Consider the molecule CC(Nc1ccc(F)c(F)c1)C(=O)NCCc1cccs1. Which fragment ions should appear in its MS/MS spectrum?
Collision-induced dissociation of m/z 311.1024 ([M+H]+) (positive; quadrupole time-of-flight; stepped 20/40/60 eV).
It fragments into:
156.062 100
154.047 4
136.056 3
129.044 4
128.053 10
128.032 4
127.036 3
114.028 5
113.021 3
111.027 19
109.045 7
Collision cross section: 170.0
